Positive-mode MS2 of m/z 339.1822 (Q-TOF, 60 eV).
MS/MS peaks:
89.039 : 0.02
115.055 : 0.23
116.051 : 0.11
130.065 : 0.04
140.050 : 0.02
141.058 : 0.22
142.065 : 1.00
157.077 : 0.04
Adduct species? [M+H]+
Exact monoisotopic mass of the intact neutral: 338.1743
Ion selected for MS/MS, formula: C19H23N4O2+
What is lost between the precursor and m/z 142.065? C9H15N3O2
Elemental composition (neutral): C19H22N4O2
Ring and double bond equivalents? 11
Can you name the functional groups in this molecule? secondary amine, benzene ring, pyridine, pyrazole
Enter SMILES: CCn1cc(OC2COCC2NCc2cccc3cccnc23)cn1
